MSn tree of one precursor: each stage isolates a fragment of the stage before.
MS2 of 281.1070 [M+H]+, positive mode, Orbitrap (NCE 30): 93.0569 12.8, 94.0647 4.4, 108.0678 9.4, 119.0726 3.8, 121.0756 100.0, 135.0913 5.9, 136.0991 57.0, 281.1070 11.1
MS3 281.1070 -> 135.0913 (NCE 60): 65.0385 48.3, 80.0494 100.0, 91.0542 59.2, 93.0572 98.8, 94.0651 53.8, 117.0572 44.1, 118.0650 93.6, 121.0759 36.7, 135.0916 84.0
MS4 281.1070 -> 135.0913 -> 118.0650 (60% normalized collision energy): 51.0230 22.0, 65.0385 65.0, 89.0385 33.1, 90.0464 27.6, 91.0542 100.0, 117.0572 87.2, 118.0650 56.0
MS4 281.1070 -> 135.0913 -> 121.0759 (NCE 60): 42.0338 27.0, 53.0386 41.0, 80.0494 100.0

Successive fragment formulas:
C12H17N4O2S+ -(C4H6N2O2S)-> C8H11N2+ -(H3N)-> C8H8N+
C12H17N4O2S+ -(C4H6N2O2S)-> C8H11N2+ -(CH2)-> C7H9N2+
1. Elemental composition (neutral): C12H16N4O2S
2. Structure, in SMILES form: c1cc(S(=O)(=O)N(CC)c2cccnc2C)n(C)n1
